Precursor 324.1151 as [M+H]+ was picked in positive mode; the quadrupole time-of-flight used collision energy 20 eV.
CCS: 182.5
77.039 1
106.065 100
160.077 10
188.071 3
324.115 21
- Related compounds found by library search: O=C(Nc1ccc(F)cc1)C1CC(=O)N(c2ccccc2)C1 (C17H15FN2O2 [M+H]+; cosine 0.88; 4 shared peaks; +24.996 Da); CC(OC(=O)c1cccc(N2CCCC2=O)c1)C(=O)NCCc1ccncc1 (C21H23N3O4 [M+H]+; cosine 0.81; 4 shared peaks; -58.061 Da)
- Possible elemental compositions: C18H14FN3O2 (+2.5 ppm), C11H22N3O4PS (+3.0 ppm), C16H22NO2PS (-9.5 ppm); 55 CHNOPSFCl formulas within 10 ppm
- Molecular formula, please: C18H14FN3O2
- Calculated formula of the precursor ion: C18H15FN3O2+
- Which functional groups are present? amide; lactam; nitrile; benzene ring; aryl fluoride
- Please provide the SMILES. N#Cc1ccc(F)c(NC(=O)C2CC(=O)N(c3ccccc3)C2)c1
